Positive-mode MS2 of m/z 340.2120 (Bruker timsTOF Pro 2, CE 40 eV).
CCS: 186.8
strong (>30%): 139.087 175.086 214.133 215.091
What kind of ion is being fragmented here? [M+H]+. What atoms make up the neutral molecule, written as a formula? C19H25N5O. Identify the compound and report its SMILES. Cc1cccc(NC(=O)C2CCCN(c3cc(C(C)C)ncn3)C2)n1.
